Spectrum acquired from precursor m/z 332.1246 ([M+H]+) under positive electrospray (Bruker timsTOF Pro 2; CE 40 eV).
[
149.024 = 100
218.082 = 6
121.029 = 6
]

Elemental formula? C16H17N3O5. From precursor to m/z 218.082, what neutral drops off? C4H6N2O2. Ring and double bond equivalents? 10. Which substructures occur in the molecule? amide, benzene ring, pyrazole. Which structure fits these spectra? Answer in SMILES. Cn1cc(OC2COCC2NC(=O)c2cccc3c2OCO3)cn1.
